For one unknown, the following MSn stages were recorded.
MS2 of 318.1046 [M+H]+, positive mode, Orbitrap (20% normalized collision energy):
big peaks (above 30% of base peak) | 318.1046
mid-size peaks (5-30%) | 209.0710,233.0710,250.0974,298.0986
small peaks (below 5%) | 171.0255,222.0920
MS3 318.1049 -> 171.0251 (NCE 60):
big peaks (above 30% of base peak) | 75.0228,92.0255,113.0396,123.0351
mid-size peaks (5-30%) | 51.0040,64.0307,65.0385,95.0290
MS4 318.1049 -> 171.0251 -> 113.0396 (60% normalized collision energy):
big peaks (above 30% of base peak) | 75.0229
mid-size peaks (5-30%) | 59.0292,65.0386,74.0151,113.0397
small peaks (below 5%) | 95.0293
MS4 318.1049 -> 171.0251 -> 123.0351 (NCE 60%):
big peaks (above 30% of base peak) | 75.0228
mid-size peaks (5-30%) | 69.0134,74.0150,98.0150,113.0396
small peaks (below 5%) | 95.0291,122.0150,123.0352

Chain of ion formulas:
C16H14F2N3O2+ -(C8H9N3)-> C8H5F2O2+
Question: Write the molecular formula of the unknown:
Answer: C16H13F2N3O2
Question: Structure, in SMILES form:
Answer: Cc1[nH]nc2cc(NC(=O)c3cccc(OC(F)F)c3)ccc12
